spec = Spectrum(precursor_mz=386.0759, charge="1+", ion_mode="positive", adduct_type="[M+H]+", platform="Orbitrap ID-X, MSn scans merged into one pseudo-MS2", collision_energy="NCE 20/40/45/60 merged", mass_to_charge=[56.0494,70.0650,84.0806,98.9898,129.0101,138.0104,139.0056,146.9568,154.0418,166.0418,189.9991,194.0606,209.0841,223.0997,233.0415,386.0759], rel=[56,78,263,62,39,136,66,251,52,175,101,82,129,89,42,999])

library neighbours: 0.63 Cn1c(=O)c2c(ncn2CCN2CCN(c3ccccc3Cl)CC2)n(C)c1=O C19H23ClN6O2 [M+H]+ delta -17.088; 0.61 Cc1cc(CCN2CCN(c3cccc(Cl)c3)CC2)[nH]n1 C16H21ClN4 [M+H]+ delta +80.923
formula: C16H20ClN3O2S2
precursor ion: C16H21ClN3O2S2+
groups: tertiary amine; aniline nitrogen; sulfonamide; benzene ring; piperazine; thiophene; aryl chloride
smiles: O=S(=O)(NCCN1CCN(c2ccc(Cl)cc2)CC1)c1cccs1
